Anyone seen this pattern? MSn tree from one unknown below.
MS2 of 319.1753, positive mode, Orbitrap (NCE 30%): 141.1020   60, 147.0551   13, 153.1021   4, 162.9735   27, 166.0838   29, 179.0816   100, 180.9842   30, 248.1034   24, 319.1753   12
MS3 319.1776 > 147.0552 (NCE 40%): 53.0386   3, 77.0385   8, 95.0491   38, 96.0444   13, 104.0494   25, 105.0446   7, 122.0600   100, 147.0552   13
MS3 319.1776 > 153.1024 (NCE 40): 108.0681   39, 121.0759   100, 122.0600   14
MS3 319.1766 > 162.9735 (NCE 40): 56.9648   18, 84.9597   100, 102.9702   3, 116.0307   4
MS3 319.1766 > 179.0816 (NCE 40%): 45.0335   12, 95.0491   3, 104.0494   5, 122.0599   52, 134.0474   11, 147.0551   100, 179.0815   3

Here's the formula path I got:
C16H23N4O3+ -(C8H16N2O2)-> C8H7N2O+
C16H23N4O3+ -(C8H10N2O2)-> C8H13N2O+
C16H23N4O3+ -(C7H12N2O)-> C9H11N2O2+
1. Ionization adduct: [M+H]+
2. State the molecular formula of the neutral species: C16H22N4O3
3. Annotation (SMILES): COCCc1ccnc(NC(=O)N2CC(NC(=O)C3CC3)C2)c1
